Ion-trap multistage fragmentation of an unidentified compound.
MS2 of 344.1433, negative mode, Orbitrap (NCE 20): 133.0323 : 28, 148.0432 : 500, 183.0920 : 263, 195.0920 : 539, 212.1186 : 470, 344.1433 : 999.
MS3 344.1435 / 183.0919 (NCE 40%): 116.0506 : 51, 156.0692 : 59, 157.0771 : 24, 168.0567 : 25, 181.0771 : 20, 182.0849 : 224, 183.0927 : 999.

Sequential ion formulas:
C18H22N3O2S-, minus C6H11NO2S gives C12H11N2-
adduct: [M-H]-
formula: C18H23N3O2S
smiles: O=S(=O)(CCC1CC1)N1CCCC1c1ncc(-c2ccccc2)[nH]1
